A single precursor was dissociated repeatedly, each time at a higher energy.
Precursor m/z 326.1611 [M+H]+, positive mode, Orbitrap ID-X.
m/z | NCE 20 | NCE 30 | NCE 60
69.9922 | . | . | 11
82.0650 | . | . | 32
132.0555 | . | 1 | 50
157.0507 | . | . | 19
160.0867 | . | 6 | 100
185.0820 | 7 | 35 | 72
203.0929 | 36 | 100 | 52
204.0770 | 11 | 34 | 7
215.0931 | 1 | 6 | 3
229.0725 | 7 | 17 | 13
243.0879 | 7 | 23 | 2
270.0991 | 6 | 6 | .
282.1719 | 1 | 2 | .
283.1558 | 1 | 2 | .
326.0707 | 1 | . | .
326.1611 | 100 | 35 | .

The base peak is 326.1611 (C17H20N5O2+) when the collision energy is low and 160.0867 (C9H10N3+) when it is high.
Fragments: 203.0929 C10H11N4O+; 185.0820 C10H9N4+; 160.0867 C9H10N3+; 157.0507 C8H5N4+; 132.0555 C7H6N3+; 82.0650 C5H8N+
Formula: C17H19N5O2
Smiles: CC(C)(C)c1cc(NC(=O)c2ccc3nc(C4CC4)cn3n2)on1
